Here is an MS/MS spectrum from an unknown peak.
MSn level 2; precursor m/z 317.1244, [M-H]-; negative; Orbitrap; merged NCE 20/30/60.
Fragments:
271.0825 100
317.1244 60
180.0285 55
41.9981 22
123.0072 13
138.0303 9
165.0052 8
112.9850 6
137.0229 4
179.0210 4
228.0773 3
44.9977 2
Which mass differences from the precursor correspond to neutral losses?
C2H6O (ethanol) to 271.0825
Molecular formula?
C15H18N4O4
Identify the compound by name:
ethyl 6-amino-1-benzyl-2,4-dioxo-1,2,3,4-tetrahydro-5-pyrimidinyl(methyl)carbamate
Any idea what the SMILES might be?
CCOC(=O)N(C)c1c(N)n(Cc2ccccc2)c(=O)[nH]c1=O
